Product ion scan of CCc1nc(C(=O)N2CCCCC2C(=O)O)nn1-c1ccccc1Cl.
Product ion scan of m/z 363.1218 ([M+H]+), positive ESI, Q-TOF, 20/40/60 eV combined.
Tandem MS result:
84.0813[4],
99.0000[11],
110.9998[9],
139.0063[5],
151.0059[38],
179.0012[3],
234.0433[100],
252.0540[7],
317.1168[47],
363.1221[57]
